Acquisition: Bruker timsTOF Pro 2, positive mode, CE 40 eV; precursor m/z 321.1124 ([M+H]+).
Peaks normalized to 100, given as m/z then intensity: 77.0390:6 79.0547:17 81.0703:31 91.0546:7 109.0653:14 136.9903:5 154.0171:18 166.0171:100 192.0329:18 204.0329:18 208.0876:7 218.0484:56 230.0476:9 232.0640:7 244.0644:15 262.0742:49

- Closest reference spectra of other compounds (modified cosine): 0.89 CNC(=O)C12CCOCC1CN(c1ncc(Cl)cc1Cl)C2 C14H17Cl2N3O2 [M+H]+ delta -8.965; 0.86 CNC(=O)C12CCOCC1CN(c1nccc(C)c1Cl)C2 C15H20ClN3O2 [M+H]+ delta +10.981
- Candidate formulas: C8H16F4N6OS (+2.8 ppm), C15H17ClN4O2 (+3.5 ppm), C18H13FN4O (-6.9 ppm); 69 CHNOPSFCl formulas within 10 ppm
- Which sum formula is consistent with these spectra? C15H17ClN4O2
- Product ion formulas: 262.0742 C13H13ClN3O+, 218.0484 C11H9ClN3+, 204.0329 C10H7ClN3+, 192.0329 C9H7ClN3+, 166.0171 C7H5ClN3+, 154.0171 C6H5ClN3+, 81.0703 C6H9+, 79.0547 C6H7+
- In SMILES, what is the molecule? CNC(=O)C12CCOCC1CN(c1nccc(C#N)c1Cl)C2
